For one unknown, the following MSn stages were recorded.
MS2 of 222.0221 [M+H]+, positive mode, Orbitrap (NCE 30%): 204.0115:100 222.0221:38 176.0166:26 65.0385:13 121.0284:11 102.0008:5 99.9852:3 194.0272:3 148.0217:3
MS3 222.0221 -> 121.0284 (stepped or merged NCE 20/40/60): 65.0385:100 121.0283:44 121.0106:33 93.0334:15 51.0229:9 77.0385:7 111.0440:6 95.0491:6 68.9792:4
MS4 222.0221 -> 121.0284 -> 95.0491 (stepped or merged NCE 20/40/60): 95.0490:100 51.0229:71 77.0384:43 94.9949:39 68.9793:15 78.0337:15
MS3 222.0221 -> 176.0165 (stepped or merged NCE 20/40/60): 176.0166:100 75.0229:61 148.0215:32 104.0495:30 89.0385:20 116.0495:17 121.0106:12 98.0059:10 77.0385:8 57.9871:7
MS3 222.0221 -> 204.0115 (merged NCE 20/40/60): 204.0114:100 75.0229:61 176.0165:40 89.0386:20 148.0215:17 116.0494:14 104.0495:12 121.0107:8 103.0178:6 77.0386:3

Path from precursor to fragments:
C10H8NO3S+ -(C3H3NOS)-> C7H5O2+
C10H8NO3S+ -(CH2O2)-> C9H6NOS+
C10H8NO3S+ -(H2O)-> C10H6NO2S+
So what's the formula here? C10H7NO3S. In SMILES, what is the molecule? O=C(O)c1cccc(Oc2nccs2)c1.
